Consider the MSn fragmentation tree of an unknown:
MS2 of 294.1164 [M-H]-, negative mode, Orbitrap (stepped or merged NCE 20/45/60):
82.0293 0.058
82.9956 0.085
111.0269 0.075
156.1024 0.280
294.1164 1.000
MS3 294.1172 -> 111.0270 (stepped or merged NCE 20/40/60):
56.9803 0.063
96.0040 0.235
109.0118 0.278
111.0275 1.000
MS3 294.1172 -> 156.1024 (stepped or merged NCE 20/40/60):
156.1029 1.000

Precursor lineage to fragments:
C15H20NO3S- -(C9H13NO3)-> C6H7S-
C15H20NO3S- -(C7H6OS)-> C8H14NO2-
What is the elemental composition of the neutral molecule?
C15H21NO3S
Compound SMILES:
O=C(O)CCC1CCN(C(=O)CCc2cccs2)CC1
